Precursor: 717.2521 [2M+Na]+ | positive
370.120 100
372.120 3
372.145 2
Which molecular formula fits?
C17H21N3O3S
Q: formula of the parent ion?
C34H42N6NaO6S2+
MS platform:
Bruker timsTOF Pro 2
Collision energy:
20 eV
Collision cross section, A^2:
245.6
